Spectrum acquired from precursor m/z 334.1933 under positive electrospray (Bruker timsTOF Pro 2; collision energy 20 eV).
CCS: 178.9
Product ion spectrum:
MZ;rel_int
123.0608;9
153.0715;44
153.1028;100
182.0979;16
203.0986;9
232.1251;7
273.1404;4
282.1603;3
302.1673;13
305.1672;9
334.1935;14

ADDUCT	[M+H]+
NEUTRAL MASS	333.1853
PRECURSOR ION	C18H25FN3O2+
FRAGMENTS	305.1672 C17H22FN2O2+; 302.1673 C17H21FN3O+; 182.0979 C10H13FNO+; 153.1028 C8H13N2O+; 153.0715 C9H10FO+
NEUTRAL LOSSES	CH4O (methanol) to 302.1673
FORMULA	C18H24FN3O2
RDBE	8
GROUPS	methoxy, secondary amine, benzene ring, pyrazole, aryl fluoride
SMILES	COCc1cc(CNCC2CCOC2c2ccnn2C)ccc1F
